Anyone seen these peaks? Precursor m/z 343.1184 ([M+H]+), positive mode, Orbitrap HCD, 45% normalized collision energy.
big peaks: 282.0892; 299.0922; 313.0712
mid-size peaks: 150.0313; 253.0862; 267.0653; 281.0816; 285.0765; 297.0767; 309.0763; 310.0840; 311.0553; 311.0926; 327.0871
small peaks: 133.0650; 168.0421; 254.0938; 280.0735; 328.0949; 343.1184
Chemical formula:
C19H18O6
Identify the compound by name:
Scutellarein tetramethyl ether
Enter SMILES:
COc1ccc(-c2cc(=O)c3c(OC)c(OC)c(OC)cc3o2)cc1
